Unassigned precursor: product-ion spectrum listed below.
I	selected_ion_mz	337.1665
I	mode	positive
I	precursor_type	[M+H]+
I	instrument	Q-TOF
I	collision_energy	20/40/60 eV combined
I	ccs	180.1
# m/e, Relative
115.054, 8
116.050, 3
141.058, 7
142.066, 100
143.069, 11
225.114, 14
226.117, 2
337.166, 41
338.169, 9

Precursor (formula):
C19H21N4O2+
Ion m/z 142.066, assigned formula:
C10H8N+
What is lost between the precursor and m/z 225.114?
C6H8O2
What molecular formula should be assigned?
C19H20N4O2
What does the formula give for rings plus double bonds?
12
Present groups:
amide; benzene ring; pyridine; pyrazole
SMILES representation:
O=C(CC1CCCO1)Nc1ccn(Cc2cccc3cccnc23)n1
